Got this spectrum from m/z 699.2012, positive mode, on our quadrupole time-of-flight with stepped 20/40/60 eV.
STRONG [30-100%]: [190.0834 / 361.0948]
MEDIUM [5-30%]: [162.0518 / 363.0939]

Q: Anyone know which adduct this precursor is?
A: [2M+Na]+
Q: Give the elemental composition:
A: C14H18N4O4S
